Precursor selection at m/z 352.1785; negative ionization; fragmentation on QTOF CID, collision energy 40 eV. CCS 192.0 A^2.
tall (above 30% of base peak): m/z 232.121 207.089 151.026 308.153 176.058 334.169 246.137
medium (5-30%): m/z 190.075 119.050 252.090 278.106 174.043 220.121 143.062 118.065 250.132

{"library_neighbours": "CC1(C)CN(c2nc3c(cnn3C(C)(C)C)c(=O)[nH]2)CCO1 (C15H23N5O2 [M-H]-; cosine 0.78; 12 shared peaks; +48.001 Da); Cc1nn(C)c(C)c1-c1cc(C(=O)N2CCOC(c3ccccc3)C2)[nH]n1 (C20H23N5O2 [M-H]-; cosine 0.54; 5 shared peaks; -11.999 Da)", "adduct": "[M-H]-", "candidate_formulas": "C19H23N5O2 (+1.7 ppm), C16H27N5O2S (-7.8 ppm), C13H28ClN5O4 (+7.9 ppm), C24H23N3 (-9.7 ppm), C11H24FN7O5 (+9.9 ppm); 35 CHNOPSFCl formulas within 10 ppm", "formula": "C19H23N5O2", "smiles": "CC(C)(C)n1ncc2c(=O)[nH]c(N3CCOC(c4ccccc4)C3)nc21"}
